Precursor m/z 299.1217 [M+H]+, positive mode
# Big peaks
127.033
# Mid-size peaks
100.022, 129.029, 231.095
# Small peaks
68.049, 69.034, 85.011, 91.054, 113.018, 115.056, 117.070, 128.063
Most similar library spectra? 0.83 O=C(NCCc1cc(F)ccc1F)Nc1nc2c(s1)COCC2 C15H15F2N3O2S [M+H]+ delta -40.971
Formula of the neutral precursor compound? C17H18N2OS
Fragment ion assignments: 231.095 C13H15N2S+; 127.033 C5H7N2S+; 91.054 C7H7+
Precursor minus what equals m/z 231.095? C4H4O
Characteristic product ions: 91.054 = benzyl/tropylium
Moieties: amide, benzene ring, thiazole
Write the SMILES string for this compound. O=C(Nc1nc2c(s1)CC(c1ccccc1)CC2)C1CC1
Instrument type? Bruker timsTOF Pro 2
Collision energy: 60 eV
Collision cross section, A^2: 174.1
